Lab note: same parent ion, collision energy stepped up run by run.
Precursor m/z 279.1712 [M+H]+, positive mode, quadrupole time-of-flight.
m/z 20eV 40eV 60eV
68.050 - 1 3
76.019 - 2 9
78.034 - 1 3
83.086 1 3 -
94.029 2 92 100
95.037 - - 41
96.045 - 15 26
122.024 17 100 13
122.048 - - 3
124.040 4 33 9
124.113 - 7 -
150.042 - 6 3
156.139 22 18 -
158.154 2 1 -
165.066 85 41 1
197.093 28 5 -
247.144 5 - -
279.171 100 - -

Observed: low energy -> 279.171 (C15H23N2O3+) base peak; high energy -> 94.029 (C5H4NO+) base peak.
Question: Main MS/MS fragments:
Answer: 197.093 C9H13N2O3+; 165.066 C8H9N2O2+; 156.139 C9H18NO+; 124.040 C6H6NO2+; 122.024 C6H4NO2+; 96.045 C5H6NO+; 95.037 C5H5NO+; 94.029 C5H4NO+
Question: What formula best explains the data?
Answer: C15H22N2O3
Question: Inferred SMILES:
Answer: COCCN(C(=O)c1cncc(O)c1)C1CCC(C)C1
